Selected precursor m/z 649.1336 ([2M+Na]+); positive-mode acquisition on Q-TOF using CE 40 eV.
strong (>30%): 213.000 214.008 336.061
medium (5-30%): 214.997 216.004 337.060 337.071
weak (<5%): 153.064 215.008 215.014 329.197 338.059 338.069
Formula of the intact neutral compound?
C13H16FN3OS2
